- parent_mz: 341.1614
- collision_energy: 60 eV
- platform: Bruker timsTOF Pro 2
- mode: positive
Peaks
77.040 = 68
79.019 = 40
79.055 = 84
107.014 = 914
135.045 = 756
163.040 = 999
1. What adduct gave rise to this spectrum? [M+H]+
2. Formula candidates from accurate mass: C11H20N10OS (-0.3 ppm), C18H20N4O3 (+1.7 ppm), C15H30ClO4P (-8.5 ppm); 49 CHNOPSFCl formulas within 10 ppm
3. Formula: C18H20N4O3
4. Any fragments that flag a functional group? 77.040 = phenyl
5. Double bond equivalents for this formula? 11
6. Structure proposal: O=C(c1ccc2c(c1)OCCO2)N1CCC(Nc2cccnn2)CC1
7. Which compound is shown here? N-[1-(2,3-dihydro-1,4-benzodioxine-6-carbonyl)piperidin-4-yl]pyridazin-3-amine
